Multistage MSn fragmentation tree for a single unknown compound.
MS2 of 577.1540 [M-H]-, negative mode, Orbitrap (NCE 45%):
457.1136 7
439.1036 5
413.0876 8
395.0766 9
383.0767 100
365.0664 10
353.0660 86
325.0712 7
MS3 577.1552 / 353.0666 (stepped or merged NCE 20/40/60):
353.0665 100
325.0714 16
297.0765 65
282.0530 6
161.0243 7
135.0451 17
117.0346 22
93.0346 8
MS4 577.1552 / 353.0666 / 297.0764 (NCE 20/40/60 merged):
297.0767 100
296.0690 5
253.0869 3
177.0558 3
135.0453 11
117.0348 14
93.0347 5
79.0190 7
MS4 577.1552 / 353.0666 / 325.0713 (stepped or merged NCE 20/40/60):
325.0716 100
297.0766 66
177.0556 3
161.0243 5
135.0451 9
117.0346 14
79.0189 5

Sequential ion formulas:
C27H29O14-, minus C8H16O7 gives C19H13O7-, minus C2O2 gives C17H13O5-
C27H29O14-, minus C8H16O7 gives C19H13O7-, minus CO gives C18H13O6-
1. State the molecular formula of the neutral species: C27H30O14
2. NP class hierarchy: Shikimates and Phenylpropanoids > Flavonoids > Flavones
3. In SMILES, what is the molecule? CC1OC(c2c(O)c(C3OC(CO)C(O)C(O)C3O)c3oc(-c4ccc(O)cc4)cc(=O)c3c2O)C(O)C(O)C1O
4. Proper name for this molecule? Isoviolanthin
5. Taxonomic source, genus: Angiopteris
